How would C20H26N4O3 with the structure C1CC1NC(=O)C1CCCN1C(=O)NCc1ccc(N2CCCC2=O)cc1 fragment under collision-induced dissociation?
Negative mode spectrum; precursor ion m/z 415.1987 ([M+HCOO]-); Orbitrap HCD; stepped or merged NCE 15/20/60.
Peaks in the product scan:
m/z: 44.9978 Int.: 64
m/z: 54.0344 Int.: 3
m/z: 125.0714 Int.: 2
m/z: 153.1032 Int.: 100
m/z: 164.0571 Int.: 6
m/z: 347.1836 Int.: 7
m/z: 369.1928 Int.: 63
